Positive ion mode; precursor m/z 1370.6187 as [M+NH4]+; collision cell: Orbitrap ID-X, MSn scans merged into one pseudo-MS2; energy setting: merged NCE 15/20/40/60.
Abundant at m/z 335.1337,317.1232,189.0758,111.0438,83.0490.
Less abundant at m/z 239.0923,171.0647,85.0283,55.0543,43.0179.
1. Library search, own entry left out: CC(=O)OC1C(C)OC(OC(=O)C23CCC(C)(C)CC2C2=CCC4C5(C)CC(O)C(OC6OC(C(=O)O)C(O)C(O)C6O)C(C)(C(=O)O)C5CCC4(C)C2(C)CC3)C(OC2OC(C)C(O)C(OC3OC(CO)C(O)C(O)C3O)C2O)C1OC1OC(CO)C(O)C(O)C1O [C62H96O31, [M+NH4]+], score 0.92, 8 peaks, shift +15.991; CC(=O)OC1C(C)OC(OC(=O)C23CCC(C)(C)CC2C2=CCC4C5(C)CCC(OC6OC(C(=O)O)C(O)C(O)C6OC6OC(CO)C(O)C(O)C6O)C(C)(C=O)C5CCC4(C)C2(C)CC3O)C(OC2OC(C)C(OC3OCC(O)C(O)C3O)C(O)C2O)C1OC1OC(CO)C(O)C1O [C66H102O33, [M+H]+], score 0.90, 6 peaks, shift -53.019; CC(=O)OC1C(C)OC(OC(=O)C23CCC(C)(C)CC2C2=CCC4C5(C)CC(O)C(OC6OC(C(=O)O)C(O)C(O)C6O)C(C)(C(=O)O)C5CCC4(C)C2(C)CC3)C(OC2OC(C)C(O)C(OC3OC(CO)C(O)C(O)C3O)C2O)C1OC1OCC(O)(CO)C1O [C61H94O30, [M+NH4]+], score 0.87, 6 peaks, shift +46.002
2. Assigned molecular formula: C62H96O32
3. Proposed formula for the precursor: C62H100NO32+
4. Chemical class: Lipids and lipid-like molecules > Prenol lipids > Terpene glycosides
5. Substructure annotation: carboxylic acid, ester, alcohol, glycoside
6. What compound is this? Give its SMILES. C1CC2(C(=O)OC3OC(C)C(OC(C)=O)C(OC4OC(CO)C(O)C(O)C4O)C3OC3OC(C)C(O)C(OC4OC(CO)C(O)C(O)C4O)C3O)C(O)CC(C)(C)CC2C2=CCC3C4(C)CC(O)C(OC5OC(C(=O)O)C(O)C(O)C5O)C(C)(C(=O)O)C4CCC3(C)C12C
